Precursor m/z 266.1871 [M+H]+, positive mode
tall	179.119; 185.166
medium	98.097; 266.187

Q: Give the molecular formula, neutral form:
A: C14H23N3O2
Q: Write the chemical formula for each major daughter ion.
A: 185.166 C10H21N2O+, 179.119 C10H15N2O+, 98.097 C6H12N+
Q: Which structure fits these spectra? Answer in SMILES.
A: C#CCNC(=O)N1CCCCC1CN1CCOCC1
Q: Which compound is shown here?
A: 2-[(morpholin-4-yl)methyl]-N-(prop-2-yn-1-yl)piperidine-1-carboxamide
Q: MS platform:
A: Bruker timsTOF Pro 2
Q: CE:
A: 20 eV
Q: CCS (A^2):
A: 161.1
